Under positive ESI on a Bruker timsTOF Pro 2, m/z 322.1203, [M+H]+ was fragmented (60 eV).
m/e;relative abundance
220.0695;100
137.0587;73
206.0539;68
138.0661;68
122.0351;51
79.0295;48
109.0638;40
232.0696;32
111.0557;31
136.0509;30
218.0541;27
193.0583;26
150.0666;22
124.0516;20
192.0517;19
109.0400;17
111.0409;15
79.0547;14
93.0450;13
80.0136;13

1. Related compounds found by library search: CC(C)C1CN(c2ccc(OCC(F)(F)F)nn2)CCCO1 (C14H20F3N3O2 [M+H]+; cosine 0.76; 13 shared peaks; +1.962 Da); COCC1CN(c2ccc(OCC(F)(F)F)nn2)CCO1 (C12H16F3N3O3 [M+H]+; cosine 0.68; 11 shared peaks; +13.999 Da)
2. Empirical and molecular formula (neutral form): C13H18F3N3OS
3. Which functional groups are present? thioether, piperidine, trifluoromethyl
4. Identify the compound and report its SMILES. CSCC1CCCN(c2ccc(OCC(F)(F)F)nn2)C1
